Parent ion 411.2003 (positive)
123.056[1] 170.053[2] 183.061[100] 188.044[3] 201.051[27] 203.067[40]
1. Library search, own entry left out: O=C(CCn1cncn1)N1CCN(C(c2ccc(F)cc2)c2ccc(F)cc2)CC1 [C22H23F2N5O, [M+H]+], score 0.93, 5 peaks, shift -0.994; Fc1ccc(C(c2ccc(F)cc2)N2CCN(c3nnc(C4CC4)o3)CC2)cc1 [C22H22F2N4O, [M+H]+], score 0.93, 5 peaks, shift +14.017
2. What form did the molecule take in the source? [M+H]+
3. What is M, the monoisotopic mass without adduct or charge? 410.1918
4. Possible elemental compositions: C21H30O8 (-2.5 ppm), C23H24F2N4O (+2.9 ppm), C21H34Cl2F2O (-6.0 ppm); 109 CHNOPSFCl formulas within 10 ppm
5. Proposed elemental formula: C23H24F2N4O
6. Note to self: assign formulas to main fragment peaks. 203.067 C13H9F2+, 201.051 C13H7F2+
7. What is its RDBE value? 13
8. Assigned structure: Cc1cc(C(=O)N2CCN(C(c3ccc(F)cc3)c3ccc(F)cc3)CC2)nn1C
9. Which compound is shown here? 1-[bis(4-fluorophenyl)methyl]-4-(1,5-dimethyl-1H-pyrazole-3-carbonyl)piperazine
10. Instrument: Bruker timsTOF Pro 2
11. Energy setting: 60 eV
12. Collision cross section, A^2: 205.4
